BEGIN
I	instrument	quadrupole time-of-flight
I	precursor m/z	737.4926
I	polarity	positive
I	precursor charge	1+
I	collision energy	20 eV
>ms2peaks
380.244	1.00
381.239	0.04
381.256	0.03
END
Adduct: [2M+Na]+
Formula: C20H31N5O
